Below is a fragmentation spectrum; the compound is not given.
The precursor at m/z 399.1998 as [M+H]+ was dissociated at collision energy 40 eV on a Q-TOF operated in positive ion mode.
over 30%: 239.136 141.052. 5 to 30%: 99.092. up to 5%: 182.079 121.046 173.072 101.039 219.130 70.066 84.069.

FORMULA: C22H24F2N4O
NAME: 2-(2-{4-[1-(2,4-difluorophenyl)ethyl]piperazin-1-yl}ethyl)-3,4-dihydroquinazolin-4-one
SMILES: CC(c1ccc(F)cc1F)N1CCN(CCc2nc3ccccc3c(=O)[nH]2)CC1
